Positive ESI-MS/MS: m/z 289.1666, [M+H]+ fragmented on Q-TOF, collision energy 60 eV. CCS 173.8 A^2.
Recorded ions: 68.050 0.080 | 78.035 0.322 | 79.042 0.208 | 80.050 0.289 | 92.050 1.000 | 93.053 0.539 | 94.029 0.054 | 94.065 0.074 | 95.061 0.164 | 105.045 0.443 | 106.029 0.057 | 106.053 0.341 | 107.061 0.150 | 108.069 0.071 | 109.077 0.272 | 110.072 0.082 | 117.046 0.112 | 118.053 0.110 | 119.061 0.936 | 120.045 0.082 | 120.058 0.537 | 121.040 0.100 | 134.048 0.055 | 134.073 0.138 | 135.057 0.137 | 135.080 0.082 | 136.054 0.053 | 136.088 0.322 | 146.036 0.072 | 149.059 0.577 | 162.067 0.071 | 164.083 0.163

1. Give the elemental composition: C15H20N4O2
2. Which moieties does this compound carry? urea; furan; pyrazole
3. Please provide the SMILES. CCC1(NC(=O)Nc2cc(-c3ccco3)nn2C)CCC1
4. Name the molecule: 3-(1-ethylcyclobutyl)-1-[3-(furan-2-yl)-1-methyl-1H-pyrazol-5-yl]urea
